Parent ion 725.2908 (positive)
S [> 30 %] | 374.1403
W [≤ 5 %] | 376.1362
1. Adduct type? [2M+Na]+
2. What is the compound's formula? C18H25NO4S
3. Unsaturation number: 7
4. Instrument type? Bruker timsTOF Pro 2
5. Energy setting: 40 eV
6. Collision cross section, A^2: 274.3
